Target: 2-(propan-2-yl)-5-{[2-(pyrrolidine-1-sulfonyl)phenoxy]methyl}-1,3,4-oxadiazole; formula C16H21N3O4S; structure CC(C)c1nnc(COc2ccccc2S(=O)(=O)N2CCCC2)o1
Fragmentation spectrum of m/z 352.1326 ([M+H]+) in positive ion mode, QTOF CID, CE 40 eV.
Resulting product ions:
<mass_to_charge>70.066 72.082 84.082 120.045 125.072 189.103 205.098 281.060</mass_to_charge>
<I>13 10 31 36 53 10 11 100</I>
<ion>"C4H8N+" "C4H10N+" "" "" "C6H9N2O+" "C11H13N2O+" "C11H13N2O2+" "C12H13N2O4S+"</ion>
